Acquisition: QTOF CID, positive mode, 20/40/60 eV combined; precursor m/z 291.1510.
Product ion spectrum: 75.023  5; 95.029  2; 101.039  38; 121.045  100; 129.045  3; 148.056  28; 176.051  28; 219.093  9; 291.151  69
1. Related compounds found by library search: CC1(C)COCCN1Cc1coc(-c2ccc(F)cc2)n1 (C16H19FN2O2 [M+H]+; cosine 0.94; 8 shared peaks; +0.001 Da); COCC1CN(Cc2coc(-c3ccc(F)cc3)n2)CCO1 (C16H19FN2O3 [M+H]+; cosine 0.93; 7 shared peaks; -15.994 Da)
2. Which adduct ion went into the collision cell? [M+H]+
3. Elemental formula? C16H19FN2O2
4. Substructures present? tertiary amine, benzene ring, morpholine, aryl fluoride
5. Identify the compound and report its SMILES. CC1(C)COCCN1Cc1coc(-c2cccc(F)c2)n1
